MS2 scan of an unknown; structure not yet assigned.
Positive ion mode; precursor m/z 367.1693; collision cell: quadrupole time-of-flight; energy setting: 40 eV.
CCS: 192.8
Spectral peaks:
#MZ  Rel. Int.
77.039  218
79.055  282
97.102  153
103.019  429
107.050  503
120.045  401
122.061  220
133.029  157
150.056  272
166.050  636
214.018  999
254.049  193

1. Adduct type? [M+H]+
2. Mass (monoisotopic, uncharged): 366.1613
3. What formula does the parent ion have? C18H27N2O4S+
4. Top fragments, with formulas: 214.018 C8H8NO4S+; 120.045 C7H6NO+; 107.050 C7H7O+; 103.019 C7H3O+; 79.055 C6H7+
5. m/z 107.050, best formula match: C7H7O+
6. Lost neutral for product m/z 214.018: C10H19N
7. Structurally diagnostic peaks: 77.039 = phenyl
8. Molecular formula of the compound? C18H26N2O4S
9. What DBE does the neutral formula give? 7
10. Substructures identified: amide; methoxy; sulfonamide; benzene ring
11. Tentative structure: COc1ccc(C(=O)NC2CCCC2(C)C)cc1S(=O)(=O)NC1CC1
